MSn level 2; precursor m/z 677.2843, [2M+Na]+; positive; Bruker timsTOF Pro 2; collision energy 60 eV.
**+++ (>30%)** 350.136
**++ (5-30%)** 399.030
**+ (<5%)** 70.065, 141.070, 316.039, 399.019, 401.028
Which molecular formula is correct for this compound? C19H21NO4
Precursor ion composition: C38H42N2NaO8+
Identify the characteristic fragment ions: 70.065 = pyrrolinium (proline/pyrrolidine immonium)
Deduced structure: O=C(CCc1ccco1)N1CCCC1c1ccc2c(c1)OCCO2
